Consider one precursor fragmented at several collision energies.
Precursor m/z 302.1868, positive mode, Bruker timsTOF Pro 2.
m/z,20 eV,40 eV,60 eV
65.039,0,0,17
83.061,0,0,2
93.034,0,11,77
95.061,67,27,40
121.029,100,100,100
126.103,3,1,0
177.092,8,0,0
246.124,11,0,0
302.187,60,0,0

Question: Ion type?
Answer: [M+H]+
Question: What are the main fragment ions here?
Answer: 246.124 C13H16N3O2+; 121.029 C7H5O2+; 95.061 C5H7N2+; 93.034 C6H5O+; 65.039 C5H5+
Question: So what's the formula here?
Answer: C17H23N3O2
Question: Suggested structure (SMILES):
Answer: CN(Cc1nccn1C)C(=O)c1ccc(OC(C)(C)C)cc1
